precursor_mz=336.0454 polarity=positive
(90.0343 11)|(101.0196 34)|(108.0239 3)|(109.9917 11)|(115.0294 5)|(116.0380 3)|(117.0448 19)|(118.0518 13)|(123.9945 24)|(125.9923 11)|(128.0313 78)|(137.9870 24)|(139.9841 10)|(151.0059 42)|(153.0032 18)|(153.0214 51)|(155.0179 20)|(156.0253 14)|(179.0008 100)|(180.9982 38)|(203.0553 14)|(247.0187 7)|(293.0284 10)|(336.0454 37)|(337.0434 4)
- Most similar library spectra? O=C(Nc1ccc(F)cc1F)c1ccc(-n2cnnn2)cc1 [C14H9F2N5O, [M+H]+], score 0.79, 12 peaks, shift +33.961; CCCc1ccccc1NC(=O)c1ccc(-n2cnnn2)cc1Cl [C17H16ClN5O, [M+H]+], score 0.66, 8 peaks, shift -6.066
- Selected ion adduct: [M+H]+
- what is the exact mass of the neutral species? 335.0385
- Formulas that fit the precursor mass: C16H14ClNO3S (-0.5 ppm), C14H8ClF2N5O (-1.3 ppm), C8H12F3N3O6S (-5.3 ppm), C16H11ClFNO4 (+6.1 ppm); 94 CHNOPSFCl formulas within 10 ppm
- Formula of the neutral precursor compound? C14H8ClF2N5O
- Peak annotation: 203.0553 C12H7F2N+; 156.0253 C7H4F2NO+; 128.0313 C6H4F2N+; 123.9945 C6H3ClN+; 90.0343 C6H4N+
- What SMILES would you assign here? c1(C(=O)Nc2ccc(F)cc2F)ccc(-n2cnnn2)cc1Cl
- Which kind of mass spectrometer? Bruker timsTOF Pro 2
- Energy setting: 20/40/60 eV combined
- Collision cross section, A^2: 185.5
